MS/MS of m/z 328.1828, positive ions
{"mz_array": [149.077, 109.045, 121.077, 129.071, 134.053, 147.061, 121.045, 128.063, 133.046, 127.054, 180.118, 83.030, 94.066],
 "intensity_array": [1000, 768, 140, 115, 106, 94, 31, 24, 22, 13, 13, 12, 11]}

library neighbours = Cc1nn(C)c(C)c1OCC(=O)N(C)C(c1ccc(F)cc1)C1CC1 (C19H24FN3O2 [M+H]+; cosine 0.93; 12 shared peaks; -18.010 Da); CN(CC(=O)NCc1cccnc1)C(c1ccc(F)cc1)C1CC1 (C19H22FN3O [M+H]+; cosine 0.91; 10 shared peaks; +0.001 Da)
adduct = [M+H]+
neutral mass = 327.1747
formula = C19H22FN3O
fragments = 149.077 C10H10F+, 134.053 C9H7F+, 109.045 C7H6F+
diagnostic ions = 109.045 = fluorobenzyl
smiles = CN(C(=O)C1CCCc2[nH]ncc21)C(c1ccc(F)cc1)C1CC1
instrument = Bruker timsTOF Pro 2
collision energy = 40 eV
ccs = 178.3
